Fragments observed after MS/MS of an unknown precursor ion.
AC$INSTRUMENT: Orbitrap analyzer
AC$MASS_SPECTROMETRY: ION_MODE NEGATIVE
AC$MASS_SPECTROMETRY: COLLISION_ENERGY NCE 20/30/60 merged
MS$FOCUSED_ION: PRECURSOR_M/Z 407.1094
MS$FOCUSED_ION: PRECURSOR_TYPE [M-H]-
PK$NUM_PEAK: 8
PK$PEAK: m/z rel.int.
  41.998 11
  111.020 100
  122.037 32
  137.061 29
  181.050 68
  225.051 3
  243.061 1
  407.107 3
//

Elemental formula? C18H20N2O9
Which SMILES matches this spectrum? COc1cc(O)cc(C)c1C(=O)OC1C(O)C(CO)OC1n1ccc(=O)[nH]c1=O
Compound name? Kipukasin H
Organisms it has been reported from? Aspergillus versicolor
